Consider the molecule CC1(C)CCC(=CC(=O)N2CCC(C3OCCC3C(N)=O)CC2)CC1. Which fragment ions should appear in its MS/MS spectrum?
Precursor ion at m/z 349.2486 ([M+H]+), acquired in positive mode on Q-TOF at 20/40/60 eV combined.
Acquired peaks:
79.055 / 4 C6H7+
81.071 / 21 C6H9+
91.055 / 4 C7H7+
95.086 / 3 C7H11+
107.086 / 14 C8H11+
109.102 / 4 C8H13+
123.118 / 6 C9H15+
151.112 / 67 C10H15O+
170.118 / 2 C9H16NO2+
182.118 / 14 C10H16NO2+
199.145 / 100 C10H19N2O2+
349.249 / 74 C20H33N2O3+
